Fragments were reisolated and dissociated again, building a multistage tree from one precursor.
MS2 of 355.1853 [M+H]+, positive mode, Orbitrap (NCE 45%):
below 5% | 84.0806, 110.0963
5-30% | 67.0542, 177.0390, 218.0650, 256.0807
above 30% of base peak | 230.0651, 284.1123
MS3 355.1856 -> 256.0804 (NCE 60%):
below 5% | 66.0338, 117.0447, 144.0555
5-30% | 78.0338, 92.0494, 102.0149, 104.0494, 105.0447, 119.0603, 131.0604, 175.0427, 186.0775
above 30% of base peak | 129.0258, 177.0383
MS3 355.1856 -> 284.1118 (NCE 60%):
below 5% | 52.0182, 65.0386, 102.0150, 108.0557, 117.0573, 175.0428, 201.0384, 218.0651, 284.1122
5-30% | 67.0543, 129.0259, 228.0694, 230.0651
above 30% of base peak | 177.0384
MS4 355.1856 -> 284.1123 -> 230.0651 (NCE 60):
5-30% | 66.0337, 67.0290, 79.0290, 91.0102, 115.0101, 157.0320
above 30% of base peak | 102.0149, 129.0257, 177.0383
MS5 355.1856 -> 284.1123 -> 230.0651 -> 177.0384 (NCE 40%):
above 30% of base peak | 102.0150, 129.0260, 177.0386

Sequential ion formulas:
C16H22F3N6+ -(C6H13N)-> C10H9F3N5+
C16H22F3N6+ -(C4H9N)-> C12H13F3N5+ -(C4H6)-> C8H7F3N5+ -(C3H3N)-> C5H4F3N4+
Question: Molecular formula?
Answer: C16H21F3N6
Question: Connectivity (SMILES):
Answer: FC(F)(F)c1nc2nc(C)cc(N3CCCC(N4CCCC4)C3)n2n1
